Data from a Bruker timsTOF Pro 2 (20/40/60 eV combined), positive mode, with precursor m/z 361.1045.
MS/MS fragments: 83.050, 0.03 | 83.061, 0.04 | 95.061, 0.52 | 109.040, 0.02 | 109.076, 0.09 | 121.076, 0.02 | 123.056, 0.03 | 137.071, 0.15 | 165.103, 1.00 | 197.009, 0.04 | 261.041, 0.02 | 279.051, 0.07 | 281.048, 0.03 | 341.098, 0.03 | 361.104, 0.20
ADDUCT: [M+H]+
FORMULA: C15H16ClF3N4O
SMILES: Cn1cc(C2OCCCC2Nc2ncc(C(F)(F)F)cc2Cl)cn1
NAME: 3-chloro-N-[(2R,3S)-2-(1-methyl-1H-pyrazol-4-yl)oxan-3-yl]-5-(trifluoromethyl)pyridin-2-amine
